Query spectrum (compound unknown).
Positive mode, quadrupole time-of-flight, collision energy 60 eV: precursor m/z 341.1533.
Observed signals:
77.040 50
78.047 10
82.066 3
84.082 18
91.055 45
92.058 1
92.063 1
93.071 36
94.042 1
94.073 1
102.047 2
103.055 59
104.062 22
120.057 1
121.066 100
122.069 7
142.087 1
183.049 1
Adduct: [M+H]+
Formula: C16H24N2O4S
Smiles: c1cc(C(C)N2CCC(NC(=O)CO)CC2)ccc1S(C)(=O)=O
